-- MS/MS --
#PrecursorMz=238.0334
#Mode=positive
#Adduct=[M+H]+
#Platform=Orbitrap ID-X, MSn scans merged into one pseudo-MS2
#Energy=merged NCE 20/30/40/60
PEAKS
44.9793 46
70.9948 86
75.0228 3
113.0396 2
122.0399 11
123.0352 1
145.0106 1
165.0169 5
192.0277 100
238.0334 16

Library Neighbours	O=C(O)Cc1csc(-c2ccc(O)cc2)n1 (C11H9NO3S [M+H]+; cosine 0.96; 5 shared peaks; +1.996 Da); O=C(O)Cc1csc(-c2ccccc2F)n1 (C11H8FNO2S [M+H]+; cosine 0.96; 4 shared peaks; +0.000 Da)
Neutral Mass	237.0260
Formula	C11H8FNO2S
Precursor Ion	C11H9FNO2S+
Smiles	n1c(CC(=O)O)csc1-c1ccc(F)cc1
